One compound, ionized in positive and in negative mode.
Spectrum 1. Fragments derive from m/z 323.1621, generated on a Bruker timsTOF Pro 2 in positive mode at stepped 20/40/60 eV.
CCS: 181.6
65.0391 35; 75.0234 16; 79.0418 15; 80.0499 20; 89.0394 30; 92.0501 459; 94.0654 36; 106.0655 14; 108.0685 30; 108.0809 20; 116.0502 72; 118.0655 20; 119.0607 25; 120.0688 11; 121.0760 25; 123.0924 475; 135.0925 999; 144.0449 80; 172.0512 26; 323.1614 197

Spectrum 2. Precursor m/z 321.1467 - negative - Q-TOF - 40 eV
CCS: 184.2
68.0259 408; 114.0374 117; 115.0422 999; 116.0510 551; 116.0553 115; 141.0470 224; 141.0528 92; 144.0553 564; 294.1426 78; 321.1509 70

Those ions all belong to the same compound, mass 322.1548 from 323.1621 as [M+H]+, 322.1540 from 321.1467 as [M-H]-.
Formula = C17H18N6O
Fragments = from the [M+H]+ precursor, 135.0925 C8H11N2+; 123.0924 C7H11N2+; 116.0502 C8H6N+; 94.0654 C6H8N+; 92.0501 C6H6N+
Name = N-{[2-(dimethylamino)pyridin-3-yl]methyl}-3-(1H-1,2,3-triazol-1-yl)benzamide
Smiles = CN(C)c1ncccc1CNC(=O)c1cccc(-n2ccnn2)c1
